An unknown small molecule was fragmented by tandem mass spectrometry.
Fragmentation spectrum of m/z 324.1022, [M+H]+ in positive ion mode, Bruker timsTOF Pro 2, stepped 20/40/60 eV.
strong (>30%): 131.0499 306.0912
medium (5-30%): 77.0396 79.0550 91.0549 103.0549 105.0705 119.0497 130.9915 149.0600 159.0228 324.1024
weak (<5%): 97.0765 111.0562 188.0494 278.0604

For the [M+H]+ case the neutral comes to 324.1022 - 1.0073 = 323.0949 Da.
Elemental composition C14H17N3O4S (+2.9 ppm, RDBE 8), picked from 66 formulas within 10 ppm.
Reading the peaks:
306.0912 C14H16N3O3S+, loss of water (H2O)
149.0600 C9H9O2+, loss of C5H9N3O2S
131.0499 C9H7O+, loss of C5H11N3O3S
130.9915 C3H3N2O2S+, loss of C11H15NO2
119.0497 C8H7O+, loss of C6H11N3O3S
105.0705 C8H9+, loss of C6H9N3O4S
103.0549 C8H7+, loss of C6H11N3O4S
79.0550 C6H7+, loss of C8H11N3O4S
77.0396 C6H5+, loss of C8H13N3O4S; phenyl
Which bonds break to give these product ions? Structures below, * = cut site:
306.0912 *C(=O)c1ccc(CCNS(=O)(=O)c2ccnn2CC)cc1
149.0600 *CCc1ccc(C(=O)O)cc1
131.0499 *CCc1ccc(C(*)=O)cc1
130.9915 *n1nccc1S(*)(=O)=O
The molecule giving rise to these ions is O=S(=O)(NCCc1ccc(C(=O)O)cc1)c1ccnn1CC (C14H17N3O4S).
